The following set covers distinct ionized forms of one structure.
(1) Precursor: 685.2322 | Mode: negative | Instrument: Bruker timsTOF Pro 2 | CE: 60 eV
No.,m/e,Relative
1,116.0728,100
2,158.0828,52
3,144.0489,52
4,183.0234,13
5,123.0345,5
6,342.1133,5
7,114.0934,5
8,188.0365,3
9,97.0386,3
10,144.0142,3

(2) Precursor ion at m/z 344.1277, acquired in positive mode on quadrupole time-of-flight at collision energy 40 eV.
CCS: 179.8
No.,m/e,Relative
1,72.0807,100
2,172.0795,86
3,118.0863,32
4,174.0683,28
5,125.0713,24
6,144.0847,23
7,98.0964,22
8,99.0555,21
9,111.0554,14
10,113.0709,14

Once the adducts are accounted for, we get 343.1197 from 685.2322 as [2M-H]-, 343.1204 from 344.1277 as [M+H]+.
FORMULA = C14H21N3O5S
FRAGMENTS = from the [2M-H]- precursor, 183.0234 C7H7N2O2S-, 158.0828 C7H12NO3-, 144.0489 C6H10NOS-, 116.0728 C5H10NO2-, 114.0934 C6H12NO-
SMILES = Cc1cc(NC(=O)C(C)SCC(=O)NC(C(=O)O)C(C)C)no1
